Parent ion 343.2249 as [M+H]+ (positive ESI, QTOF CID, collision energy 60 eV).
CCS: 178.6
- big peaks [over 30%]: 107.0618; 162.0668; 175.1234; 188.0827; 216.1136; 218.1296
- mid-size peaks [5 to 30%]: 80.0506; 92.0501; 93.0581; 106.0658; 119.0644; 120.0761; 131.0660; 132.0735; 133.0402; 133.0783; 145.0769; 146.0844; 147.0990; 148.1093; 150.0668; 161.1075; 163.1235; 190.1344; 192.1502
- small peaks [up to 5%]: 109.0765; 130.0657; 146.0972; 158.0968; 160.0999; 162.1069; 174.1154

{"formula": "C18H26N6O", "smiles": "Cn1cc(CCNC(=O)NCc2ccc(N3CCCCC3)nc2)cn1"}
